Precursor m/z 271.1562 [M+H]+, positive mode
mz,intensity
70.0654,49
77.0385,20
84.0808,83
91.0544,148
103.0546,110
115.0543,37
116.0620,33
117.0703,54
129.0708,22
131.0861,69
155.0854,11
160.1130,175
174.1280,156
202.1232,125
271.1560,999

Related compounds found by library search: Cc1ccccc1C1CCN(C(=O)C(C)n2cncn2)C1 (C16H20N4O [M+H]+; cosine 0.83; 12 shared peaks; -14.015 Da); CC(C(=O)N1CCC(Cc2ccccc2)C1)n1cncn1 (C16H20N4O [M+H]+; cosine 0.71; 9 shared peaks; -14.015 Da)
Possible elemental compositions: C15H18N4O (+3.2 ppm), C11H23FO6 (+3.9 ppm), C15H26S2 (+4.9 ppm); 16 CHNOPSFCl formulas within 10 ppm
MolecularFormula: C15H18N4O
What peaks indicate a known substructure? 91.0544 = benzyl/tropylium; 84.0808 = tetrahydropyridinium (piperidine type)
Which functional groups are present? amide, benzene ring, piperidine
What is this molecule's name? 1-(4-phenylpiperidin-1-yl)-2-(1H-1,2,4-triazol-1-yl)ethan-1-one
Structure, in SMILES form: O=C(Cn1cncn1)N1CCC(c2ccccc2)CC1
Instrument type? Bruker timsTOF Pro 2
Collision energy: 20/40/60 eV combined
Collision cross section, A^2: 173.4
